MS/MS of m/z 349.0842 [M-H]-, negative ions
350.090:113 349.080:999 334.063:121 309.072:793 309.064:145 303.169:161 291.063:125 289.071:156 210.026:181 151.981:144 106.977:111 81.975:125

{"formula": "C14H17F3N2O3S", "precursor_ion": "C14H16F3N2O3S-", "neutral_losses": "CH3 (a methyl radical) to 334.063", "smiles": "CN(Cc1nc(C(F)(F)F)cs1)C(=O)C1CCC(C(=O)O)CC1", "instrument": "Bruker timsTOF Pro 2", "collision_energy": "stepped 20/40/60 eV", "ccs": "186.3"}
